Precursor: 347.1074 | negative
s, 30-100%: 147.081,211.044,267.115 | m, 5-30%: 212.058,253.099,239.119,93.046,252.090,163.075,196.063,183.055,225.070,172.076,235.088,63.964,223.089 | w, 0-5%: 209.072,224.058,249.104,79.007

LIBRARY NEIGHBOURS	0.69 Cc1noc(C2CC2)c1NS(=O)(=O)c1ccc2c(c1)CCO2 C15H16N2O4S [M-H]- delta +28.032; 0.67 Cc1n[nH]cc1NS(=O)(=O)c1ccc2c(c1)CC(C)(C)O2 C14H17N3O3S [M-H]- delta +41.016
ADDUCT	[M-H]-
NEUTRAL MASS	348.1144
CANDIDATE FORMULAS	C17H20N2O4S (+0.9 ppm), C11H26Cl2N4O2S (-1.9 ppm), C12H18F2N6O2S (-9.6 ppm); 90 CHNOPSFCl formulas within 10 ppm
FORMULA	C17H20N2O4S
FRAGMENTS	211.044 C10H11O3S-, 147.081 C10H11O-, 93.046 C5H5N2-, 63.964 O2S-
GROUPS	methoxy, sulfonamide, benzene ring, pyridine
SMILES	COc1ccc(C)nc1NS(=O)(=O)c1ccc2c(c1)CC(C)(C)O2
INSTRUMENT	Bruker timsTOF Pro 2
COLLISION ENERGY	60 eV
CCS	185.3
